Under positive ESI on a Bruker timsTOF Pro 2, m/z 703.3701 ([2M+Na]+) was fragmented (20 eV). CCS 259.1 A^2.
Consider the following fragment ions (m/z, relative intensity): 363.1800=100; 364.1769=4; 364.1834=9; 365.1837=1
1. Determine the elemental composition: C19H24N4O2
2. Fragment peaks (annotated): 363.1800 C19H24N4NaO2+
3. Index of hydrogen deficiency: 10
